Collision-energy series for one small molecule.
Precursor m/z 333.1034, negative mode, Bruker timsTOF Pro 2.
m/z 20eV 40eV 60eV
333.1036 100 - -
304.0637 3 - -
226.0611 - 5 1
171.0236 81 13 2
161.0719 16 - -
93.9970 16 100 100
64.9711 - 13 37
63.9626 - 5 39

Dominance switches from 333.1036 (C15H17N4O3S-) to 93.9970 (CH4NO2S-) across the collision energy range.
{"adduct": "[M-H]-", "formula": "C15H18N4O3S", "smiles": "c1cc(C(=O)NC(CC)c2ccccn2)cnc1S(=O)(=O)NC"}
